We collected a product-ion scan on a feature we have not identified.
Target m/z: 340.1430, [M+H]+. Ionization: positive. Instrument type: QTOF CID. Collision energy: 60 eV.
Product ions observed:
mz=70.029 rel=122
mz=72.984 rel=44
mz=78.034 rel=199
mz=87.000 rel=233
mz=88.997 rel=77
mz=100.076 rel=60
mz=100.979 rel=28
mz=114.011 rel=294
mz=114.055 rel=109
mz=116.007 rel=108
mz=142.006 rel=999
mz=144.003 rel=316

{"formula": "C16H22ClN3O3", "groups": "amide; piperidine; morpholine; aryl chloride", "smiles": "Cn1cc(Cl)cc1C(=O)N1CCCC(C(=O)N2CCOCC2)C1", "name": "4-[1-(4-chloro-1-methyl-1H-pyrrole-2-carbonyl)piperidine-3-carbonyl]morpholine"}
